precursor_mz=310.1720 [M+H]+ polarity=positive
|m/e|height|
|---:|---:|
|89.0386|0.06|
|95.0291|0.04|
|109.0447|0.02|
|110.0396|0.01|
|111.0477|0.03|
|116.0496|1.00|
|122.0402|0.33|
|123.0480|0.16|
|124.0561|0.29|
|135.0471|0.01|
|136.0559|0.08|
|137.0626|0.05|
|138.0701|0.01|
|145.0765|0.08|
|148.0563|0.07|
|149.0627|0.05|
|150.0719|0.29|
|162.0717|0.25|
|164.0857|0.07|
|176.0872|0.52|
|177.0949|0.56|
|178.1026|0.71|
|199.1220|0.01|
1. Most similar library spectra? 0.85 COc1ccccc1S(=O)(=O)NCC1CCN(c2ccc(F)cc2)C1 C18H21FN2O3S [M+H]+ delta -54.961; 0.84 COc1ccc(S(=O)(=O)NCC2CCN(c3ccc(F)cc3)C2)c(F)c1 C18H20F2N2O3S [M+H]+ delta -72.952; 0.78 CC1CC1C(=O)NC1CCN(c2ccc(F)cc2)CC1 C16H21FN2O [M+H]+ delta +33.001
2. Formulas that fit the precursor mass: C19H20FN3 (+1.9 ppm), C12H28N3O2PS (+2.4 ppm), C11H24FN5O2S (+4.0 ppm), C14H26F2NO2P (-7.1 ppm), C16H24FN3S (-9.0 ppm); 20 CHNOPSFCl formulas within 10 ppm
3. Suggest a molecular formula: C19H20FN3
4. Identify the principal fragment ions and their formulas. 178.1026 C11H13FN+, 177.0949 C11H12FN+, 116.0496 C8H6N+
5. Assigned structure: N#Cc1ccc(CNCC2CCN(c3ccc(F)cc3)C2)cc1
6. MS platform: Bruker timsTOF Pro 2
7. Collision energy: 40 eV
8. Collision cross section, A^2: 173.9
